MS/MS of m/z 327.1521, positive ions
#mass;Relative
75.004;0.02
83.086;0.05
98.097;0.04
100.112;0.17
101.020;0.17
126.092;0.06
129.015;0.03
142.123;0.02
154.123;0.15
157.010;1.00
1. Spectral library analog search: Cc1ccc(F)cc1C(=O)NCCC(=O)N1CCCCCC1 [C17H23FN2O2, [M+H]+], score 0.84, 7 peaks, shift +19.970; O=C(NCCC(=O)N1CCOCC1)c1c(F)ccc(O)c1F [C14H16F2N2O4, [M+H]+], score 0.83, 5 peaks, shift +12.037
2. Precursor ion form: [M+H]+
3. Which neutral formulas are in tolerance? C16H20F2N2O3 (+1.9 ppm), C13H25Cl2FN4 (+2.4 ppm), C16H23FN2O2S (-4.9 ppm), C10H21F2N6O2P (+5.1 ppm), C9H23FN8S2 (-7.0 ppm); 42 CHNOPSFCl formulas within 10 ppm
4. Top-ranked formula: C16H20F2N2O3
5. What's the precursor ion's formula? C16H21F2N2O3+
6. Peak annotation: 157.010 C7H3F2O2+, 101.020 C5H3F2+, 100.112 C6H14N+
7. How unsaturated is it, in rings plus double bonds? 7
8. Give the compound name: N-[3-(azepan-1-yl)-3-oxopropyl]-2,4-difluoro-6-hydroxybenzamide
9. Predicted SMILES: O=C(NCCC(=O)N1CCCCCC1)c1c(O)cc(F)cc1F
10. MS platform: Bruker timsTOF Pro 2
11. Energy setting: 60 eV
12. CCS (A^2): 175.6
